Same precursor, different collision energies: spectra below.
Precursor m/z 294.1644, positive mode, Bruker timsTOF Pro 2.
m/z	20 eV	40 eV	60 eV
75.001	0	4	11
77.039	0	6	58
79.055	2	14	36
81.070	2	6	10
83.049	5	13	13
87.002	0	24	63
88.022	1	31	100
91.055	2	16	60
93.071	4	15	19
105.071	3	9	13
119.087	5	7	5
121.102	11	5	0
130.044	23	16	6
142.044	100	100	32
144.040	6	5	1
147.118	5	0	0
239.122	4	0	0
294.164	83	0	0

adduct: [M+H]+
fragments: 142.044 C5H8N3S+, 130.044 C4H8N3S+, 121.102 C9H13+, 105.071 C8H9+, 93.071 C7H9+, 91.055 C7H7+, 87.002 C2H3N2S+, 83.049 C5H7O+
formula: C15H23N3OS
smiles: CCc1nsc(N2CC3(CCC3)C2C2CCOCC2)n1
